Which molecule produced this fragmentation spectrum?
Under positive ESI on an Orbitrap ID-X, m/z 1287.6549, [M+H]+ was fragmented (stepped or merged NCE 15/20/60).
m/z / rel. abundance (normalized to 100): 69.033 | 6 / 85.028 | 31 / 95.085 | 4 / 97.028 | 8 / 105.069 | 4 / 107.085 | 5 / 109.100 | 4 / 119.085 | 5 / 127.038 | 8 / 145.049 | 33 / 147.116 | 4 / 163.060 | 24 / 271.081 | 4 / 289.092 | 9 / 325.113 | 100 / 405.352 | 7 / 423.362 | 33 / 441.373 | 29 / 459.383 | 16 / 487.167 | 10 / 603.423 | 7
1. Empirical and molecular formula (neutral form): C60H102O29
2. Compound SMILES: CC(CCC(OC1OC(COC2OC(CO)C(O)C(O)C2O)C(O)C(O)C1OC1OC(CO)C(O)C(O)C1O)C(C)(C)O)C1CCC2(C)C3CC=C4C(CCC(OC5OC(CO)C(OC6OC(CO)C(O)C(O)C6O)C(O)C5O)C4(C)C)C3(C)C(O)CC12C
3. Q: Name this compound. Isomogroside V
